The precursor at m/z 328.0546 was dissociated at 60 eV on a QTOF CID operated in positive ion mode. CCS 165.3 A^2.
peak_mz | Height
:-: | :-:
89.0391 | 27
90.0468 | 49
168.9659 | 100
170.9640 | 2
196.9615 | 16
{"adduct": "[M+H]+", "formula": "C14H18BrNO3", "smiles": "c1(Br)ccc(C)c(C(=O)N2CC(OC)CC2CO)c1", "name": "[(2S,4S)-1-(5-bromo-2-methylbenzoyl)-4-methoxypyrrolidin-2-yl]methanol"}
